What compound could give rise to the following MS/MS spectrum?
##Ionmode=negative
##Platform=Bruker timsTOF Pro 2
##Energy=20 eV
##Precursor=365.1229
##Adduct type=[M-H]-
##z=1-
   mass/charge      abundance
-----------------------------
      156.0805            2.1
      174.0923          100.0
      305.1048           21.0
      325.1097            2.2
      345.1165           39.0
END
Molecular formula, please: C17H17F3N4O2. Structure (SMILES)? n1cc(NC(=O)N(C)C(C)c2cc3ccccc3o2)cn1CC(F)(F)F. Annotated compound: 1-[1-(1-benzofuran-2-yl)ethyl]-1-methyl-3-[1-(2,2,2-trifluoroethyl)-1H-pyrazol-4-yl]urea.
